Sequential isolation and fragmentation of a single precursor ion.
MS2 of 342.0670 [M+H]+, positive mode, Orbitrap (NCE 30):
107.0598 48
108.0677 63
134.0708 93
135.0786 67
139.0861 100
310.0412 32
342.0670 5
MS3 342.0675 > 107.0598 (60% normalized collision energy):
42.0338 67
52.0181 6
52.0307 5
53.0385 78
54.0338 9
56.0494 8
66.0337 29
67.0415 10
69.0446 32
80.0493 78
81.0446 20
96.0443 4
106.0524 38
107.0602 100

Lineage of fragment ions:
C14H17ClN3O3S+ -(C8H10ClNO3S)-> C6H7N2+
FORMULA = C14H16ClN3O3S
SMILES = COC1(c2nccn2C)CN(S(=O)(=O)c2cccc(Cl)c2)C1
